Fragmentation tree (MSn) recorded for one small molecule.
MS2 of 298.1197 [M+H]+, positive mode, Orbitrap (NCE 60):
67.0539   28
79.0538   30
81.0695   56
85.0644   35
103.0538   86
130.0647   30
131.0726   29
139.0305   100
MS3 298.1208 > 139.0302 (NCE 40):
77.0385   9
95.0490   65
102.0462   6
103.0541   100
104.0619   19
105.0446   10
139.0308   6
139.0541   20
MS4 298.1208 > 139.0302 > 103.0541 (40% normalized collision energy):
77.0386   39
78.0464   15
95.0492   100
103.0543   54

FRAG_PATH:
C15H21ClNO3+ -(C7H13NO3)-> C8H8Cl+ -(ClH)-> C8H7+
FORMULA	C15H20ClNO3
SMILES	C(=O)(O)CC1CCN(CC(O)c2cccc(Cl)c2)CC1
